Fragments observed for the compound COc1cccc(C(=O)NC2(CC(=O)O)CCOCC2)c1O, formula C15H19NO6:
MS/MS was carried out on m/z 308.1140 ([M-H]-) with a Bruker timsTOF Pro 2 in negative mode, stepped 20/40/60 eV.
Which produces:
108.0210 [24.9] C6H4O2-
151.0280 [100.0] C7H5NO3-
158.0820 [2.2] C7H12NO3-
166.0514 [74.2] C8H8NO3-
249.1000 [4.6] C13H15NO4-
264.1229 [2.9] C14H18NO4-
308.1142 [58.0] C15H18NO6-
